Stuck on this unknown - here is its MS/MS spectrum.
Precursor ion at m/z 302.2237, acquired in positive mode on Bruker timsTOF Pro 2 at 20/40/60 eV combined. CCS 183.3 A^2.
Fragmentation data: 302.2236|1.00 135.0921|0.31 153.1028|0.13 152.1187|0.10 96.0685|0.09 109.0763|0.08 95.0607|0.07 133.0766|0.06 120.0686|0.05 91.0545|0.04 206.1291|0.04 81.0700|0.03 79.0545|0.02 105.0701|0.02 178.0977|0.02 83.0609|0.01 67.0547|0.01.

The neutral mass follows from [M+H]+ as 302.2237 - 1.0073 = 301.2164 Da.
We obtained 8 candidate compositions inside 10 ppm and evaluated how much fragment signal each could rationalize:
C15H28FN3O2 -0.4 ppm, 51%
C18H27N3O +3.4 ppm, 100%
C15H31N3OS -7.8 ppm, 51%
C11H24FN9 +8.5 ppm, 77%
Record: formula C18H27N3O; mass accuracy +3.4 ppm; RDBE 7; chosen by fragment support.
Proposed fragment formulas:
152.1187 C8H14N3+, loss of C10H14O
135.0921 C8H11N2+, loss of C10H17NO
109.0763 C6H9N2+, loss of C12H19NO
96.0685 C5H8N2+, loss of C13H20NO
95.0607 C5H7N2+, loss of C13H21NO
Parts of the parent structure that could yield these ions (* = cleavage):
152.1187 *NC1CCc2nc(C)cn2C1
135.0921 *C1CCc2nc(C)cn2C1
These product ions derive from O=C(NC1CCc2nc(C)cn2C1)C1CC1C1CCCCC1, molecular formula C18H27N3O.
